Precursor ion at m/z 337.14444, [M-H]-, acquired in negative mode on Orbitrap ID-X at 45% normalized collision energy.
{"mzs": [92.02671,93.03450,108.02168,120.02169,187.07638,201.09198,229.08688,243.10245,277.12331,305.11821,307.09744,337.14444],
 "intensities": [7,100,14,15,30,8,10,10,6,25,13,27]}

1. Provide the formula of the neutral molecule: C21H22O4
2. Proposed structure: C=C(C)C(C)c1cc(C=CC(=O)c2ccc(O)cc2)c(OC)cc1O
3. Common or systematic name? Licochalcone E
